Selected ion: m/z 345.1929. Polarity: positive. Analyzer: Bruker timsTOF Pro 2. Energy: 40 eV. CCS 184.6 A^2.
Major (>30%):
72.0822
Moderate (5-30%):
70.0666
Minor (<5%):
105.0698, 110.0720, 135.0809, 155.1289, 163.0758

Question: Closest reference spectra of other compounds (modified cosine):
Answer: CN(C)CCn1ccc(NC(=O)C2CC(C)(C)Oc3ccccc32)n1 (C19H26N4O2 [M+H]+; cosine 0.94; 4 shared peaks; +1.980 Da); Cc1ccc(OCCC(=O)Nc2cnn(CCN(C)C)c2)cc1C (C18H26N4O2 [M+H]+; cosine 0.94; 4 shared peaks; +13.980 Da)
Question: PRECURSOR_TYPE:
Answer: [M+H]+
Question: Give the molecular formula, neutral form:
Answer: C18H24N4O3
Question: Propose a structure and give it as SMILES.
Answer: COc1ccc2c(c1)CC(C(=O)Nc1ccn(CCN(C)C)n1)CO2
Question: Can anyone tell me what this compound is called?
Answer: N-{1-[2-(dimethylamino)ethyl]-1H-pyrazol-3-yl}-6-methoxy-3,4-dihydro-2H-1-benzopyran-3-carboxamide
